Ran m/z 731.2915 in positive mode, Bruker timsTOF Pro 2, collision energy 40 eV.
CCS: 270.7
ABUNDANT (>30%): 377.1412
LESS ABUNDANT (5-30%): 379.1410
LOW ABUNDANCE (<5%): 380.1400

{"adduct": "[2M+Na]+", "formula": "C19H22N4OS", "fragments": "377.1412 C19H22N4NaOS+"}
